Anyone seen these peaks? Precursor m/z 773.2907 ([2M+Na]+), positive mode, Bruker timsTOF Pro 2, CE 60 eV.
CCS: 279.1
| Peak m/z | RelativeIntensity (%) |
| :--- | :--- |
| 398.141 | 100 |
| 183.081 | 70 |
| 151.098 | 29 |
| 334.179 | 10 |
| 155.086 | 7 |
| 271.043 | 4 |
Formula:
C20H25NO4S
Note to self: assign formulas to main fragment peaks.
398.141 C20H25NNaO4S+
Please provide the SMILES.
N(C(=O)C(C)S(=O)(=O)Cc1ccccc1Oc1ccccc1)C(C)(C)C
